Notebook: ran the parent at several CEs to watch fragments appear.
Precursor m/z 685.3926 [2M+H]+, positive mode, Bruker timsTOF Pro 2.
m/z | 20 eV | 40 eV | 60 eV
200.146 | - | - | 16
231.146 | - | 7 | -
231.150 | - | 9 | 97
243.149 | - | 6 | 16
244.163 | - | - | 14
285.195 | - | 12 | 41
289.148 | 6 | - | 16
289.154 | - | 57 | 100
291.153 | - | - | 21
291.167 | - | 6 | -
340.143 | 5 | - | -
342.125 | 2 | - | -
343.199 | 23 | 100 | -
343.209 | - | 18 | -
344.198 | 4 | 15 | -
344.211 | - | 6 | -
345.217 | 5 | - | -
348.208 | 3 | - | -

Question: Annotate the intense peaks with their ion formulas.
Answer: 200.146 C14H18N+
Question: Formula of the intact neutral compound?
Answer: C20H26N2O3
Question: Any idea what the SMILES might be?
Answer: O=C1CCCN1CCC1CN(C(=O)COCC2CC2)c2ccccc21
